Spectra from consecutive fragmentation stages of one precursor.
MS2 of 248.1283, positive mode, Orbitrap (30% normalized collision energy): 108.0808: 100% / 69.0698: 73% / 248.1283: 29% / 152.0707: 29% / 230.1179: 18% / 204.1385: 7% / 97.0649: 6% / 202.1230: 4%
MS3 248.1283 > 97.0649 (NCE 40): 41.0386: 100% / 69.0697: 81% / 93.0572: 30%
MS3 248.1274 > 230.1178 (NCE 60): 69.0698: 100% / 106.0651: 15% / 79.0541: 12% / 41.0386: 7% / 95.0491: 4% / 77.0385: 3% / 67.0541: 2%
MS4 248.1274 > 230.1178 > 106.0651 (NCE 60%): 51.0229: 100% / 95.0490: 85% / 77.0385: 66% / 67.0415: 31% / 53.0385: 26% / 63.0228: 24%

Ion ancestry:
C14H18NO3+ -(C8H9NO2)-> C6H9O+
C14H18NO3+ -(H2O)-> C14H16NO2+ -(C7H8O2)-> C7H8N+
adduct	[M+H]+
formula	C14H17NO3
smiles	Cc1cc(NC(=O)C2CCCC2)ccc1C(=O)O
